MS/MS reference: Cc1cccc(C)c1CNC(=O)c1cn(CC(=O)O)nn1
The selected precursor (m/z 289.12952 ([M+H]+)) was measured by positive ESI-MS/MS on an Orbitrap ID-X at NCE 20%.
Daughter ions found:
119.08514	100	C9H11+
183.05125	17	C6H7N4O3+
126.01819	6
